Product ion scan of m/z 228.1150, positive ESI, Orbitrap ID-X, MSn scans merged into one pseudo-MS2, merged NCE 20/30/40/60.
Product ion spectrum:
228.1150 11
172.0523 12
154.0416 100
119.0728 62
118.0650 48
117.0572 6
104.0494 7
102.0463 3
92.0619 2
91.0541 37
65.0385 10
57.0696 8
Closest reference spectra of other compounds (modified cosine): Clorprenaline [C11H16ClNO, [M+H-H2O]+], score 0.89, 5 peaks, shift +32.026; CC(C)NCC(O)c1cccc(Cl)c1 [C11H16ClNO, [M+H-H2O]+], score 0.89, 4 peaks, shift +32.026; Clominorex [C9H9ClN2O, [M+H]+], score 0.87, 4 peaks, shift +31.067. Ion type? [M+H]+. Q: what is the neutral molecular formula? C12H18ClNO. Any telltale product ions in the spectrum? 91.0541 = benzyl/tropylium; 57.0696 = butyl cation. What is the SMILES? CC(C)(C)NCC(O)c1ccccc1Cl.
